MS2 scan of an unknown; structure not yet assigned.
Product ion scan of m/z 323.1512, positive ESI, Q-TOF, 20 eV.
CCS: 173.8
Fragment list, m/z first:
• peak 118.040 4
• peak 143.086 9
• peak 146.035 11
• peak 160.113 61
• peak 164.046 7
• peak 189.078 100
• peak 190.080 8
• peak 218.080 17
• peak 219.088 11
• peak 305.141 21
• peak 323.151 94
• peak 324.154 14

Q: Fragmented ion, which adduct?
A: [M+H]+
Q: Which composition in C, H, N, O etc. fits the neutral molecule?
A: C18H18N4O2
Q: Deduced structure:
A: c1cc2nc[nH]c2nc1C(=O)N1CCOC(C)(c2ccccc2)C1
